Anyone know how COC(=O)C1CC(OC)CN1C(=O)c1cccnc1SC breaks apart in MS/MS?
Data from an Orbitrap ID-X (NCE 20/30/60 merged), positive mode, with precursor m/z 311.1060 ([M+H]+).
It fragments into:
78.034  38, 80.049  86, 96.044  343, 97.010  38, 124.021  238, 152.016  1000, 251.085  200, 311.106  69
